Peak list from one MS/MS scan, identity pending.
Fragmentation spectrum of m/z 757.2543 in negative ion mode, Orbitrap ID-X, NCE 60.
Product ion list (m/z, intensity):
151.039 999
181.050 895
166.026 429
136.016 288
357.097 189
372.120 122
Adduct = [M+HCOO]-
Neutral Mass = 712.2578
Precursor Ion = C34H45O19-
Fragments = 372.120 C20H20O7-; 357.097 C19H17O7-; 181.050 C9H9O4-; 151.039 C8H7O3-
Formula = C33H44O17
Rdbe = 12
Class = Lignan glycosides
Np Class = Shikimates and Phenylpropanoids; Lignans; Furofuranoid lignans
Groups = alcohol, methoxy, glycoside, benzene ring
Smiles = COc1cc(C2OCC3C(c4cc(OC)c(OC5OC(CO)C(O)C(O)C5O)c(OC)c4)OCC23)ccc1OC1OC(CO)C(O)C(O)C1O
Name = (+)-Medioresinol Di-O-
